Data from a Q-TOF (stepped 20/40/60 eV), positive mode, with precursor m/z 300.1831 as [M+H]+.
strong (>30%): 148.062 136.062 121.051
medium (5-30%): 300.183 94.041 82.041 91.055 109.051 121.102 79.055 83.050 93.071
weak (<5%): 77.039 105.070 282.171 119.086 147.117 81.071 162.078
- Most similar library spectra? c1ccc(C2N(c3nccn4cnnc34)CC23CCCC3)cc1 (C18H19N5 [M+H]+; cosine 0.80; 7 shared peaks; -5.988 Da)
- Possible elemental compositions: C14H26N3O2P (-1.5 ppm), C15H26ClN3O (-2.1 ppm), C16H21N5O (+4.1 ppm), C15H25NO5 (+8.5 ppm), C13H27F2NO2S (+9.2 ppm); 15 CHNOPSFCl formulas within 10 ppm
- Neutral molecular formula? C16H21N5O
- How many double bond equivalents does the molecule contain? 9
- Suggested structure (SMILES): c1cn2cnnc2c(N2CC3(CCC3)C2C2CCOCC2)n1
- Name: 1-(oxan-4-yl)-2-{[1,2,4]triazolo[4,3-a]pyrazin-8-yl}-2-azaspiro[3.3]heptane
